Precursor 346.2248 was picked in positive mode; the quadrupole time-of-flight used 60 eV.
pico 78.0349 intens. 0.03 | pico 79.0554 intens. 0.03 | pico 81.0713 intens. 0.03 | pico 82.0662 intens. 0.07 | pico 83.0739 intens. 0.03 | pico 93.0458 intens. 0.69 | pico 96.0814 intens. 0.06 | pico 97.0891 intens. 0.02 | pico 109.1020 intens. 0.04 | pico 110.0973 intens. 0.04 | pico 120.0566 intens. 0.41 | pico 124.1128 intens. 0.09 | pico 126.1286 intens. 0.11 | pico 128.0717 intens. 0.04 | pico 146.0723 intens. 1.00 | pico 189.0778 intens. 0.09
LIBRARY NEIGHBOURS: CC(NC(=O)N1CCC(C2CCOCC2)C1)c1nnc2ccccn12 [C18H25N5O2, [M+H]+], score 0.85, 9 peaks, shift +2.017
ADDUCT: [M+H]+
FORMULA: C18H27N5O2
PRECURSOR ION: C18H28N5O2+
FRAGMENTS: 189.0778 C9H9N4O+; 146.0723 C8H8N3+; 126.1286 C8H16N+; 120.0566 C6H6N3+; 93.0458 C5H5N2+
RDBE: 8
SMILES: CCCC1(COC)CCCN1C(=O)NC(C)c1nnc2ccccn12
